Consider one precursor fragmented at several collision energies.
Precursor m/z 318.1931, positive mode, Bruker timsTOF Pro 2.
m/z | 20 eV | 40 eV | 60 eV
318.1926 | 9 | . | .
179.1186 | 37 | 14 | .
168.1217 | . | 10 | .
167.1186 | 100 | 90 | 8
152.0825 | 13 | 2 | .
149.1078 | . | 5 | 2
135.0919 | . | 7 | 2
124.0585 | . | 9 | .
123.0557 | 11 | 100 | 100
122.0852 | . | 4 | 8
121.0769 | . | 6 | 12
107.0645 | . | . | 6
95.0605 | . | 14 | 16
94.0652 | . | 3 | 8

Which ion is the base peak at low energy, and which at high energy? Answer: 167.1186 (C9H15N2O+) and 123.0557 (C6H7N2O+), respectively.
{"adduct": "[M+H]+", "formula": "C16H23N5O2", "smiles": "CCc1cc(C(=O)NCC2CCCOC2c2ccnn2C)[nH]n1"}
